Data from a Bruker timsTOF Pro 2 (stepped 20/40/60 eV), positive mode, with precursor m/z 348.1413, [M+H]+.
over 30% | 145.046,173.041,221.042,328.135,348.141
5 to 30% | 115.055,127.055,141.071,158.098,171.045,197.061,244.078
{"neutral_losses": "FH (hydrogen fluoride) to 328.135", "formula": "C19H19F2NO3", "smiles": "O=C(c1cc2ccccc2cc1OC(F)F)N1CCOC2(CCC2)C1"}
